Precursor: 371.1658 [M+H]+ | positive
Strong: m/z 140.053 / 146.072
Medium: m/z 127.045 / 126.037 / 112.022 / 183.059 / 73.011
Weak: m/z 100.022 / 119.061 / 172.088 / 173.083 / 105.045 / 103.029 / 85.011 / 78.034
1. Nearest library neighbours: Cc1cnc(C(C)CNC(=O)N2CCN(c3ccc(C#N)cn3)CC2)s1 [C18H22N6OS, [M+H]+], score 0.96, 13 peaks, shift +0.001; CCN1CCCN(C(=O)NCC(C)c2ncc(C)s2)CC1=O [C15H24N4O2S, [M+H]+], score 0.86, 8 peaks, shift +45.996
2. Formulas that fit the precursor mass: C16H27N4O2PS (-1.9 ppm), C23H19FN4 (-2.3 ppm), C18H22N6OS (+2.5 ppm), C17H26N2O5S (+6.2 ppm), C20H31ClS2 (+8.0 ppm); 82 CHNOPSFCl formulas within 10 ppm
3. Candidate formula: C18H22N6OS
4. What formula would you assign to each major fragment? 146.072 C8H8N3+, 140.053 C7H10NS+, 127.045 C6H9NS+
5. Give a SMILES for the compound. Cc1cnc(C(C)CNC(=O)N2CCN(c3ncccc3C#N)CC2)s1
6. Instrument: Bruker timsTOF Pro 2
7. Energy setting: 60 eV
8. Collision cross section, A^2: 191.3
